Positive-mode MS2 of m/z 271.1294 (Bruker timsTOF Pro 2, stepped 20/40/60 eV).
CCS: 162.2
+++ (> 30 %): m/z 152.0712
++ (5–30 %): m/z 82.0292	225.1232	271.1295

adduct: [M+H]+
formula: C12H18N2O5
smiles: Cc1noc(C(C)C)c1C(=O)NCC(C)(O)C(=O)O
